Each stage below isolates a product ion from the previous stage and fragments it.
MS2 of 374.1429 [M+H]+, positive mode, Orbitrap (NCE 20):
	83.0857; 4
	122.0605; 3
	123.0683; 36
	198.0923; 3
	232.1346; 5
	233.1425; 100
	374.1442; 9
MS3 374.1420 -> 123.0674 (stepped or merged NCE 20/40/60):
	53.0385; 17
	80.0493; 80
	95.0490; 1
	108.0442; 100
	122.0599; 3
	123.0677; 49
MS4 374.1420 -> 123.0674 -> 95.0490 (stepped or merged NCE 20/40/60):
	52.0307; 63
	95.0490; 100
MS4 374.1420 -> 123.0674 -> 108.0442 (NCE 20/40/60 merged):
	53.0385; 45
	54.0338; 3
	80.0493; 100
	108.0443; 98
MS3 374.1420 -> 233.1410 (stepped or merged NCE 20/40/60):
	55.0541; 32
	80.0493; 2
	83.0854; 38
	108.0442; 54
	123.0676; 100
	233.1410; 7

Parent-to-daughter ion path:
C20H24NO4S+ -(C13H15O3S)-> C7H9NO+ -(CH2N)-> C6H7O+
C20H24NO4S+ -(C13H15O3S)-> C7H9NO+ -(CH3)-> C6H6NO+
C20H24NO4S+ -(C6H5O2S)-> C14H19NO2+
1. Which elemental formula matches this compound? C20H23NO4S
2. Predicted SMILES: COc1ccc(N(C(=O)C2CCCCC2)S(=O)(=O)c2ccccc2)cc1
